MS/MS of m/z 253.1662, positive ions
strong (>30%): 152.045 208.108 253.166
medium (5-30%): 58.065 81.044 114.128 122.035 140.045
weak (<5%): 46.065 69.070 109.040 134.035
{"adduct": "[M+H]+", "neutral_mass": "252.1586", "formula": "C12H20N4O2", "diagnostic_ions": "58.065 = dimethyliminium", "groups": "carboxylic acid, tertiary amine, pyrimidine", "smiles": "CN(C)CC(C)(C)CNc1ncc(C(=O)O)cn1", "instrument": "Orbitrap ID-X", "collision_energy": "NCE 20/30/60 merged"}
